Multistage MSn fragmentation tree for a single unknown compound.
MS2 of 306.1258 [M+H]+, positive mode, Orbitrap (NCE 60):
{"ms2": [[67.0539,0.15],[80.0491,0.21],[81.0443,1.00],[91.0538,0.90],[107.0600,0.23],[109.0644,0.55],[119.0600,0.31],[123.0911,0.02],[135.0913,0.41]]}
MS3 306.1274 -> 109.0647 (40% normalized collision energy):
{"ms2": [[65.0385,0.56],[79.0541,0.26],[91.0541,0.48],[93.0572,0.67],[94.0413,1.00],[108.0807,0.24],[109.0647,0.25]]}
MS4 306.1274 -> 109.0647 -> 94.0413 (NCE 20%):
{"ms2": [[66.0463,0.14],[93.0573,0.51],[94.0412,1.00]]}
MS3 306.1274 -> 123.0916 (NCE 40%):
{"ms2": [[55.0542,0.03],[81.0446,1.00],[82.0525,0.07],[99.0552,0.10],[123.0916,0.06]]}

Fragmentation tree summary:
C15H20N3O2S+ -(C8H9NO2S)-> C7H11N2+
1. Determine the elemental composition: C15H19N3O2S
2. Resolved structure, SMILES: Cc1cccc(S(=O)(=O)N2CCCCC2c2ccn[nH]2)c1
